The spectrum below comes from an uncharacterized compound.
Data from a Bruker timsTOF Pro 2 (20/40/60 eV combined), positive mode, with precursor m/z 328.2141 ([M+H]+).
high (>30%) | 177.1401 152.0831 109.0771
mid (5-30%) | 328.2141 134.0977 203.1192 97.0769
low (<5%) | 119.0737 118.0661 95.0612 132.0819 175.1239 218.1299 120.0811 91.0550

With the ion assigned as [M+H]+, the free molecule has mass 328.2141 - 1.0073 = 327.2068.
The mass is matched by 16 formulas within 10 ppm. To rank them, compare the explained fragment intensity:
C18H25N5O +2.8 ppm, 99%
C15H26FN5O2 -0.7 ppm, 96%
C16H30N3O2P -2.3 ppm, 96%
C15H29N5OS -7.5 ppm, 96%
The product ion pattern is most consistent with C18H25N5O (mass error +2.8 ppm, RDBE 9).
Top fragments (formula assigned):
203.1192 C12H15N2O+, loss of C6H11N3
177.1401 C11H17N2+, loss of C7H9N3O
152.0831 C7H10N3O+, loss of C11H16N2
134.0977 C9H12N+, loss of C9H14N4O
119.0737 C8H9N+, loss of C10H17N4O
109.0771 C6H9N2+, loss of C12H17N3O
97.0769 C5H9N2+, loss of C13H17N3O
Final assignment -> N-[(1,3-dimethyl-1H-pyrazol-5-yl)methyl]-4-(2-methylphenyl)piperazine-1-carboxamide, C18H25N5O, C(=O)(NCc1cc(C)nn1C)N1CCN(c2ccccc2C)CC1
